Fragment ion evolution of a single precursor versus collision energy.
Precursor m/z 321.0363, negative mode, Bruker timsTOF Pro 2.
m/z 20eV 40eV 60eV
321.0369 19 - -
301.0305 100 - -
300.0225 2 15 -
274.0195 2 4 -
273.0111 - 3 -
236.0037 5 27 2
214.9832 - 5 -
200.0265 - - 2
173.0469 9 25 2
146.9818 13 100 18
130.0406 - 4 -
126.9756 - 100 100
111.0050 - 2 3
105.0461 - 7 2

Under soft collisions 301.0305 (C14H7ClFN4O-) leads; under hard collisions 126.9756 (C6HClF-) leads.
1. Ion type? [M-H]-
2. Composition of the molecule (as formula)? C14H9ClF2N4O
3. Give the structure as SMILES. Cc1ccn2c(NC(=O)c3cc(F)c(Cl)cc3F)nnc2c1
